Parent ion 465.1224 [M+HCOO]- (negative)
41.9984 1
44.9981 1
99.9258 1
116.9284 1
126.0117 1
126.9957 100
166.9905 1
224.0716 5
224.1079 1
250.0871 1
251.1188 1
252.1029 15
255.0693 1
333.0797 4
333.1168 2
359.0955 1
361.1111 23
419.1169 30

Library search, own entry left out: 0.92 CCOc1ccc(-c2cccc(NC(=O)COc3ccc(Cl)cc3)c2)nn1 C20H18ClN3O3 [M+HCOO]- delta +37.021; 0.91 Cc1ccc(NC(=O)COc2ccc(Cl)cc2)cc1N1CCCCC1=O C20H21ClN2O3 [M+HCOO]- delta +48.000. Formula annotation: C24H21ClN2O3. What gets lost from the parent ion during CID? CH2O2 (formic acid from the adduct) to 419.1169. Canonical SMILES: C(Oc1ccc(Cl)cc1)C(=O)Nc1ccc2c(c1)N(C(=O)c1ccccc1)CCC2. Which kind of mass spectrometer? Orbitrap ID-X, MSn scans merged into one pseudo-MS2. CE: NCE 15/20/40/60 merged.
